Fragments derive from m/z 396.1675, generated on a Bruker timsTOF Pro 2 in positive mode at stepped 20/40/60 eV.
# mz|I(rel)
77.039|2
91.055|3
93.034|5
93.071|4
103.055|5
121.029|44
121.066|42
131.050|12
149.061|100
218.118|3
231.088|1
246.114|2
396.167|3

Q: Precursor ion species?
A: [M+H]+
Q: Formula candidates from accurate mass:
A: C20H21N5O4 (+2.2 ppm), C20H24ClF2N3O (+6.6 ppm), C12H28ClF2N5O3S (+8.3 ppm); 104 CHNOPSFCl formulas within 10 ppm
Q: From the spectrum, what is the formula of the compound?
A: C20H21N5O4
Q: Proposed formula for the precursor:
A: C20H22N5O4+
Q: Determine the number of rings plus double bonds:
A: 13
Q: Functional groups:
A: amide; benzene ring; pyrrolidine
Q: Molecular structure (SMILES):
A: O(CC)c1ccccc1C(=O)N1CCCC1c1nc(-c2cc(C(N)=O)c[nH]2)no1
Q: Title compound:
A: 5-{5-[1-(2-ethoxybenzoyl)pyrrolidin-2-yl]-1,2,4-oxadiazol-3-yl}-1H-pyrrole-3-carboxamide
